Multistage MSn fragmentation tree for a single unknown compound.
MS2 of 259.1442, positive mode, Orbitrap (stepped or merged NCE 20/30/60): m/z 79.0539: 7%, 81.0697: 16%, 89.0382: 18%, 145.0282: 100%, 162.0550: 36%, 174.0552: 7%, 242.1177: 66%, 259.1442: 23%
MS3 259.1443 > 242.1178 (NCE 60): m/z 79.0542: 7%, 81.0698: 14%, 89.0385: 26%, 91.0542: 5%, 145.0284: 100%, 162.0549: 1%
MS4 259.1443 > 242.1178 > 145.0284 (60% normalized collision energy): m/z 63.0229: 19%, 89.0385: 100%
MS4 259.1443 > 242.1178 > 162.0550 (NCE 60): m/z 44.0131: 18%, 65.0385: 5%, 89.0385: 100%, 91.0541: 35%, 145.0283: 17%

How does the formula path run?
C15H19N2O2+ -(H3N)-> C15H16NO2+ -(C6H11N)-> C9H5O2+
C15H19N2O2+ -(H3N)-> C15H16NO2+ -(C6H8)-> C9H8NO2+
{"adduct": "[M+H]+", "formula": "C15H18N2O2", "smiles": "NCC1CCCC1NC(=O)c1cc2ccccc2o1"}
